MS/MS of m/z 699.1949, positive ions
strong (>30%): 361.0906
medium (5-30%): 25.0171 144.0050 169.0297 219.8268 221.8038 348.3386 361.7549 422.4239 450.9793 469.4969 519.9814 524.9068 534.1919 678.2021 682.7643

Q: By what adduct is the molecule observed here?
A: [2M+Na]+
Q: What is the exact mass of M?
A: 338.1015
Q: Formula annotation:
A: C17H14N4O4
Q: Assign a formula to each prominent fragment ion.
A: 361.0906 C17H14N4NaO4+, 144.0050 C6H3NNaO2+
Q: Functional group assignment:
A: amide; benzene ring; pyridine; pyrazole
Q: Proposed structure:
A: Cc1[nH]nc(NC(=O)c2cccnc2O)c1-c1ccc2c(c1)OCO2
Q: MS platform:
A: Bruker timsTOF Pro 2
Q: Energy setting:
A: 60 eV
Q: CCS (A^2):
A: 275.2
